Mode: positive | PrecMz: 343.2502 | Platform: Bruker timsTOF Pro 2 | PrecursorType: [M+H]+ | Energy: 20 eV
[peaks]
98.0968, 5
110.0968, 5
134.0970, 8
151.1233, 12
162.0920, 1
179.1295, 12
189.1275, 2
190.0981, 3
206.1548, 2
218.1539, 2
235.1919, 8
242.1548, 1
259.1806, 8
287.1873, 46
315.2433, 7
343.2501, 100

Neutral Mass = 342.2420
Neutral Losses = C4H8 (butene) to 287.1873
Formula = C20H30N4O
Rdbe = 8
Smiles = C1CCC(Oc2cccc(C)c2)C(NCc2cn(C(C)(C)C)nn2)C1
